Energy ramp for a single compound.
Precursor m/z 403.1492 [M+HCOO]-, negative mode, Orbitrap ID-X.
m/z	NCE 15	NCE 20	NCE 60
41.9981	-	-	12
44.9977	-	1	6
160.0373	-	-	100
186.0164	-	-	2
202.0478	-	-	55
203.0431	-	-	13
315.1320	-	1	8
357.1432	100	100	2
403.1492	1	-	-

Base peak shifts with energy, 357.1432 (C17H20F3N2O3-) first, then 160.0373 (C7H5F3N-) at the top of the ramp.
Fragment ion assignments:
357.1432 C17H20F3N2O3-; 160.0373 C7H5F3N-; 41.9981 CNO-
Neutral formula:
C17H21F3N2O3
Deduced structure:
CC(=O)Nc1cc(C(=O)NC2CCC(CO)CC2)cc(C(F)(F)F)c1
